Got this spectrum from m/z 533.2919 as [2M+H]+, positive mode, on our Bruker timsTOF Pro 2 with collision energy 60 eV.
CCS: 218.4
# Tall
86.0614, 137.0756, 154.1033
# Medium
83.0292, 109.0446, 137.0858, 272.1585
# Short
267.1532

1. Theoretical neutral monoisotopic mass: 266.1431
2. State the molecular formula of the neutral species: C14H19FN2O2
3. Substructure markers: 109.0446 = fluorobenzyl
4. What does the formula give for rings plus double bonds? 6
5. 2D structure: CC(Cc1ccccc1F)NC(=O)C1CC(O)CN1
